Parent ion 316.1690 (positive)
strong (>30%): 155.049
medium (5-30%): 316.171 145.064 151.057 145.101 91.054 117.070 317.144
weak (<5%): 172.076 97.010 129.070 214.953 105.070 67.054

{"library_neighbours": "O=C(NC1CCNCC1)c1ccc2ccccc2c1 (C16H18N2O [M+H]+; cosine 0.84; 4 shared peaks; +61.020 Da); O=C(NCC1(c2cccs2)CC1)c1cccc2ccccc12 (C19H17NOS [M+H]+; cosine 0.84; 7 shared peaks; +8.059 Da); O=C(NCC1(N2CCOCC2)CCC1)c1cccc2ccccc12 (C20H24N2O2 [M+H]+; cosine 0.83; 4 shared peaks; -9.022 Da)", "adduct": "[M+H-H2O]+", "formula": "C22H23NO2", "precursor_ion": "C22H22NO+", "fragments": "155.049 C11H7O+; 145.101 C11H13+; 145.064 C10H9O+", "diagnostic_ions": "91.054 = benzyl/tropylium", "smiles": "CC(O)(CCc1ccccc1)CNC(=O)c1cccc2ccccc12", "instrument": "Orbitrap ID-X", "collision_energy": "stepped or merged NCE 20/30/60"}
